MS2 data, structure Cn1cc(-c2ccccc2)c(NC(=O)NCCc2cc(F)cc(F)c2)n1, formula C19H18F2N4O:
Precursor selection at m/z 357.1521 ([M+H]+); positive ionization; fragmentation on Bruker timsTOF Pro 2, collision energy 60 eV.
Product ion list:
#MZ	RelativeIntensity (%)
75.0236	9.0
101.0392	100.0
103.0545	11.9
117.0586	33.9
121.0455	78.0
128.0503	15.5
129.0476	14.4
130.0659	49.2
132.0450	14.5
141.0507	85.0
155.0608	18.1
157.0767	18.2
167.0486	23.7
182.0719	18.7
185.0592	18.2
200.0826	18.2
CCS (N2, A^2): 179.9
